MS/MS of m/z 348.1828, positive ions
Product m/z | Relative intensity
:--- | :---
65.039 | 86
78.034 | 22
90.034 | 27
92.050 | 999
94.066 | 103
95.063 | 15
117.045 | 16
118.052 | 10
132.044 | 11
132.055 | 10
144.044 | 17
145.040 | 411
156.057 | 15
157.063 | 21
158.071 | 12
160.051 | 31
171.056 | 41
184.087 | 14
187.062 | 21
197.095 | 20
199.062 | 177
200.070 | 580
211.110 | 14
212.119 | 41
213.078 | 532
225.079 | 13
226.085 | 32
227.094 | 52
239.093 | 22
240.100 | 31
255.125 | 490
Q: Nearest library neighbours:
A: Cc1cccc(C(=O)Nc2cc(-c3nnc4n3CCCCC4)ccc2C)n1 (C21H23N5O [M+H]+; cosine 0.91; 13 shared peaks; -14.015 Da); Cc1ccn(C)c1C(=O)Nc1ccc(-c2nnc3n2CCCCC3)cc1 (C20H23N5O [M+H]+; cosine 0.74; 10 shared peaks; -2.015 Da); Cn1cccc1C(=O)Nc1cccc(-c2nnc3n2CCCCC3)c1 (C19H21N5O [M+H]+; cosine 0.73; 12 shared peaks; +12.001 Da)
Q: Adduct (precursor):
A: [M+H]+
Q: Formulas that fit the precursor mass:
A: C20H21N5O (+2.6 ppm), C15H27FN3O3P (-5.4 ppm), C11H27ClFN5O4 (+5.7 ppm), C9H23F2N7O5 (+7.6 ppm), C18H31Cl2NO (-7.9 ppm); 38 CHNOPSFCl formulas within 10 ppm
Q: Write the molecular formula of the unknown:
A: C20H21N5O
Q: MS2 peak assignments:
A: 255.125 C14H15N4O+, 213.078 C11H9N4O+, 200.070 C10H8N4O+, 199.062 C10H7N4O+, 92.050 C6H6N+
Q: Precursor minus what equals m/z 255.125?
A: C6H7N
Q: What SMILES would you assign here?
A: Cc1cccc(C(=O)Nc2cccc(-c3nnc4n3CCCCC4)c2)n1
Q: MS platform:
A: Bruker timsTOF Pro 2
Q: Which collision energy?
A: 60 eV
Q: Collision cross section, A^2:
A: 190.4
